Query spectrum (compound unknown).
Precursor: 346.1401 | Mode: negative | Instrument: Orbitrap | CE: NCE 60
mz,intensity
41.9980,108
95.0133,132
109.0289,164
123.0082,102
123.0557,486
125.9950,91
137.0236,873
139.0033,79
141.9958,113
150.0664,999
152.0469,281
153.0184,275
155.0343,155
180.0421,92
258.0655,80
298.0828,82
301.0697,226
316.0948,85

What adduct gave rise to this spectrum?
[M-H]-
Identify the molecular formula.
C17H21N3O5
2D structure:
COc1cc(C(=O)NCc2nc(=O)c(C)c(C)[nH]2)cc(OC)c1OC
